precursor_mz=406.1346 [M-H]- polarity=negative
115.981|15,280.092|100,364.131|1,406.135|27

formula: C21H21N5O2S
fragments: 280.092 C16H14N3S-, 115.981 C3H2NO2S-
smiles: Cc1ccc(-n2c(SCC(=O)N3CCNC3=O)nnc2-c2ccccc2)cc1C
instrument: Bruker timsTOF Pro 2
collision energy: 20 eV
ccs: 195.0
